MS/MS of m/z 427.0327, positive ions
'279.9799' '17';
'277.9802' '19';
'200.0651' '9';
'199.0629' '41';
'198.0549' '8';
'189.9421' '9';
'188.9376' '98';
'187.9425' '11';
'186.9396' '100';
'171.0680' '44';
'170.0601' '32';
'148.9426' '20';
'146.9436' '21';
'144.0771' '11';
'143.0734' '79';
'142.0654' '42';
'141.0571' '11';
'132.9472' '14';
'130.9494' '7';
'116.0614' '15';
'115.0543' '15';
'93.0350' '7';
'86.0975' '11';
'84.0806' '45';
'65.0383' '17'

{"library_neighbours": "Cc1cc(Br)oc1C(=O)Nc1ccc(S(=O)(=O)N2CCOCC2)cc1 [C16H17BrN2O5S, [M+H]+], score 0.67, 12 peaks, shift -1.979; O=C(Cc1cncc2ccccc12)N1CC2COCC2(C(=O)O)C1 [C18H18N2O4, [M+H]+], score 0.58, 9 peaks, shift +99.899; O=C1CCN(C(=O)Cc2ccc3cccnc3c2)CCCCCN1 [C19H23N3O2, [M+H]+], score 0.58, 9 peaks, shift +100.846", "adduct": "[M+H]+", "formula": "C17H19BrN2O4S", "groups": "amide; sulfonamide; benzene ring; piperidine; furan; aryl bromide", "name": "5-bromo-3-methyl-N-[4-(piperidine-1-sulfonyl)phenyl]furan-2-carboxamide", "smiles": "Cc1cc(Br)oc1C(=O)Nc1ccc(S(=O)(=O)N2CCCCC2)cc1", "instrument": "Bruker timsTOF Pro 2", "collision_energy": "60 eV", "ccs": "197.9"}
